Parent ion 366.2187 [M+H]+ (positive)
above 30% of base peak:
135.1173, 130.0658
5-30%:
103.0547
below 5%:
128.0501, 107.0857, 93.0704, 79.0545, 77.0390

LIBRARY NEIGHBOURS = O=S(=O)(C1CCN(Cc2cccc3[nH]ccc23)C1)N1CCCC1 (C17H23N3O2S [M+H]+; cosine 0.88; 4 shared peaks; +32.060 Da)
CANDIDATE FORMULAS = C22H27N3O2 (+3.0 ppm), C19H31N3O2S (-6.2 ppm), C20H26F3N3 (+9.7 ppm); 33 CHNOPSFCl formulas within 10 ppm
FORMULA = C22H27N3O2
DIAGNOSTIC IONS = 77.0390 = phenyl
SMILES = O=C(CNC(=O)C12CC3CC(CC(C3)C1)C2)NCc1cc2ccccc2[nH]1
INSTRUMENT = Bruker timsTOF Pro 2
COLLISION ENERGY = 60 eV
CCS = 189.8
